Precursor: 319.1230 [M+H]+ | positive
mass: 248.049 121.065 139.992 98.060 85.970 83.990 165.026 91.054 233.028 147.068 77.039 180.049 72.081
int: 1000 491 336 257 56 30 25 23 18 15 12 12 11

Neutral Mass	318.1150
Formula	C15H18N4O2S
Smiles	COc1cccc(Cc2nnc(NC(=O)N3CCCC3)s2)c1
Instrument	Bruker timsTOF Pro 2
Collision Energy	40 eV
Ccs	179.6
